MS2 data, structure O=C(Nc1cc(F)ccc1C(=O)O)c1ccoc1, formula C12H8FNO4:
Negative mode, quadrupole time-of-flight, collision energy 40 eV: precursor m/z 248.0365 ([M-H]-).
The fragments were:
peak_list = [(67.020,5),(90.036,8),(110.042,100,"C6H5FN-"),(116.014,7,"C7H2NO-"),(136.020,10,"C7H3FNO-"),(146.041,3),(148.056,5),(175.044,2,"C10H6FNO-"),(176.051,7,"C10H7FNO-"),(204.047,3,"C11H7FNO2-")]
